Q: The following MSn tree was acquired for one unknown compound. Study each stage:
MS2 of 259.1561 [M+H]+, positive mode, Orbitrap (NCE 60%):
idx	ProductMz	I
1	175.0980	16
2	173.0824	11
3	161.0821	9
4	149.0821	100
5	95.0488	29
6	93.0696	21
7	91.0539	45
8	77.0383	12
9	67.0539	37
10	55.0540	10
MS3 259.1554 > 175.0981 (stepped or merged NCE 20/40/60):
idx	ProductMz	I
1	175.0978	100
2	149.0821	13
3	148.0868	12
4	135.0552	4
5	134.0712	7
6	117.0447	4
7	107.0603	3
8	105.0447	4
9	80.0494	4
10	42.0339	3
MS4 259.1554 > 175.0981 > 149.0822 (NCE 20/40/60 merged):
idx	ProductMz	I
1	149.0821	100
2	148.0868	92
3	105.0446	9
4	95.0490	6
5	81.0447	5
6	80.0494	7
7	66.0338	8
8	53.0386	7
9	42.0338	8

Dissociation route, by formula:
C14H19N4O+ -(C5H8O)-> C9H11N4+ -(C2H2)-> C7H9N4+
Question: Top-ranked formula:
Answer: C14H18N4O
Question: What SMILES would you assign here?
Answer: Cc1nnc(N2C3CCC2CC(O)C3)c(C#N)c1C
